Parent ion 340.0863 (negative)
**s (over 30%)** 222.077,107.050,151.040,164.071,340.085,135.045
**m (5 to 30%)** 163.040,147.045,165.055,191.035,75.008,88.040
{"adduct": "[M-H]-", "formula": "C15H19NO6S", "precursor_ion": "C15H18NO6S-", "groups": "ester, amide, sulfone, phenol, benzene ring", "smiles": "Cc1cccc(C(=O)OCC(=O)N(C)C2CCS(=O)(=O)C2)c1O", "instrument": "Bruker timsTOF Pro 2", "collision_energy": "20/40/60 eV combined", "ccs": "172.8"}
